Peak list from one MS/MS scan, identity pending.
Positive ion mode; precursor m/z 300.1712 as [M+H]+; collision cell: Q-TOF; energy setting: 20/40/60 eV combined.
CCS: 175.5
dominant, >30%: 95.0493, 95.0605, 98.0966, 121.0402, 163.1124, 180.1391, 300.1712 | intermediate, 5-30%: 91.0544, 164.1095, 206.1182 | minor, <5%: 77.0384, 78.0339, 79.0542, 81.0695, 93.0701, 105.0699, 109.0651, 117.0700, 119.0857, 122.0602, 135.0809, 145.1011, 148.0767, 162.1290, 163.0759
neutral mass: 299.1634
precursor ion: C17H22N3O2+
fragments: 180.1391 C11H18NO+, 121.0402 C6H5N2O+, 98.0966 C6H12N+, 95.0605 C5H7N2+, 95.0493 C6H7O+
formula: C17H21N3O2
rdbe: 9
groups: urea; pyridine; piperidine; furan
smiles: Cc1ccc(C2CC(C)CCN2C(=O)Nc2ccncc2)o1
